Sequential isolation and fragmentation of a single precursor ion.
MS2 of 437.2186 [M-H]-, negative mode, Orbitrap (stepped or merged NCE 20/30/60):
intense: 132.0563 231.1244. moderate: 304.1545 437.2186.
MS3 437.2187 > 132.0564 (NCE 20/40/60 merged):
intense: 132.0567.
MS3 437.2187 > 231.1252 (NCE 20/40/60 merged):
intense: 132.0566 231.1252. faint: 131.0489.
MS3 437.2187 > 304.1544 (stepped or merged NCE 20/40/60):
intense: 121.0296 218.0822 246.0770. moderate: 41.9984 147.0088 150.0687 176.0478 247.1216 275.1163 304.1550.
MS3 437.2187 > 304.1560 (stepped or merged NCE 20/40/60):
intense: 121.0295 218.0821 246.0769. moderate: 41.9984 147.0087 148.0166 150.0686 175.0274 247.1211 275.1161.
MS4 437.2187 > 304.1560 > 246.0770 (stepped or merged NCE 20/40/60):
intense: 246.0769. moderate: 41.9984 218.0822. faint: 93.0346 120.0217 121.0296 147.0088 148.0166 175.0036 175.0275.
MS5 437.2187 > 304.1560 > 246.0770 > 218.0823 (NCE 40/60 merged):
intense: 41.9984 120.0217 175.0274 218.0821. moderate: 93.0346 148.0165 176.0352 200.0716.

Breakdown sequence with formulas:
C24H29N4O4- -(C17H23NO4)-> C7H6N3-
C24H29N4O4- -(C12H14O3)-> C12H15N4O-
C24H29N4O4- -(C7H7N3)-> C17H22NO4- -(C4H10)-> C13H12NO4- -(CO)-> C12H12NO3-
What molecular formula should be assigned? C24H30N4O4. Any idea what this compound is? N-(1H-1,3-BENZODIAZOL-2-YL)-2-[2-(3,4-DIETHOXYPHENYL)ACETAMIDO]PENTANAMIDE. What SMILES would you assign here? c1cc(CC(=O)NC(CCC)C(=O)Nc2nc3ccccc3[nH]2)cc(OCC)c1OCC.
